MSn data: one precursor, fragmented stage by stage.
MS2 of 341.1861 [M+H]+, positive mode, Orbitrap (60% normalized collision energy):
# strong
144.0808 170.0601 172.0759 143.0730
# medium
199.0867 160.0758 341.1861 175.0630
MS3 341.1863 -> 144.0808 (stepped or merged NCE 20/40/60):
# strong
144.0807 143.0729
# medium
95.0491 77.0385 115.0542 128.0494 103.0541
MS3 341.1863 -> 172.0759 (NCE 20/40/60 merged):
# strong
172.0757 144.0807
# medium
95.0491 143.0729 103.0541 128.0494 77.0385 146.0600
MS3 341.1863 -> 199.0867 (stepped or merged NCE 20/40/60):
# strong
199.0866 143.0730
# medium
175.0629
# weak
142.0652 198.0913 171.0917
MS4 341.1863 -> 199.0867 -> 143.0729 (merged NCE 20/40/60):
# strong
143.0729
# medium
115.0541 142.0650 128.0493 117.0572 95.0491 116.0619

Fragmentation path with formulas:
C20H25N2O3+ -(C10H15NO3)-> C10H10N+
C20H25N2O3+ -(C9H15NO2)-> C11H10NO+
C20H25N2O3+ -(C8H14O2)-> C12H11N2O+ -(C2H2NO)-> C10H9N+
1. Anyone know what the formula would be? C20H24N2O3
2. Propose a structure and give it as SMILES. Cc1ccc2cc(C(=O)N3CC(C)OC4(CCOCC4)C3)ccc2n1
